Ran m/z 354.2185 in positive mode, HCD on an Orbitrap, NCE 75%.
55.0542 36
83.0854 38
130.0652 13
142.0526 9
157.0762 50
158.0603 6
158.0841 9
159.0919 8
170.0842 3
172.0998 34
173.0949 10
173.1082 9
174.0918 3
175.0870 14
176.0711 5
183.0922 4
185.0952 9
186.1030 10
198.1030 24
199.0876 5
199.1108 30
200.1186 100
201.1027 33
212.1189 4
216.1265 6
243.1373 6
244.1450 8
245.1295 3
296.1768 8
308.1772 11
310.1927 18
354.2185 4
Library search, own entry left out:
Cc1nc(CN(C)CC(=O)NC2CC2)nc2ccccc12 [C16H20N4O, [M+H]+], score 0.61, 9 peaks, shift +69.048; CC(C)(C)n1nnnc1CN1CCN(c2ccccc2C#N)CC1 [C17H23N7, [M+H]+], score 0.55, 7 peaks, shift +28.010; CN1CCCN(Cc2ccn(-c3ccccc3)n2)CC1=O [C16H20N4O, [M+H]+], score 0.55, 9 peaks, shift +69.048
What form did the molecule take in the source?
[M+H]+
Candidate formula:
C21H27N3O2
Annotate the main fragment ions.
200.1186 C12H14N3+; 172.0998 C11H12N2+; 157.0762 C10H9N2+; 83.0854 C6H11+; 55.0542 C4H7+
Identify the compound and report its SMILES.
Cc1cc(N2CCOCC2)nc2ccc(NC(=O)C3CCCCC3)cc12
